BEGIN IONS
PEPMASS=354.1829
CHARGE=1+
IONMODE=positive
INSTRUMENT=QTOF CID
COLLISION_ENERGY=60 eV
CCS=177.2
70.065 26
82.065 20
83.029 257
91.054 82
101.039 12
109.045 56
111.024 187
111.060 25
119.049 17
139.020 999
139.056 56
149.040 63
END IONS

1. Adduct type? [M+H]+
2. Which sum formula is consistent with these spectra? C17H24FN3O4
3. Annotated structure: CCOc1c(F)cccc1C(=O)N1CCOC(CN(C)CC(N)=O)C1
